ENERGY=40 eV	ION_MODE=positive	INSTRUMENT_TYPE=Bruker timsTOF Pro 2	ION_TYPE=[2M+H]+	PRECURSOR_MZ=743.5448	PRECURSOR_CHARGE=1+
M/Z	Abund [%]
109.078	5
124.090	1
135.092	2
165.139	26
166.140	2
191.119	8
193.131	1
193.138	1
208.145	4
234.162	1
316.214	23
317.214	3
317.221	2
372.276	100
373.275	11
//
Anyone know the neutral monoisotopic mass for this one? 371.2685. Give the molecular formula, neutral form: C21H33N5O. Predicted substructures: secondary amine, pyridine, morpholine, pyrazole. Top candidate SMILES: C1CN(c2ccc(CNC(C)c3cnn(C(C)(C)C)c3C)cn2)CC(C)O1.
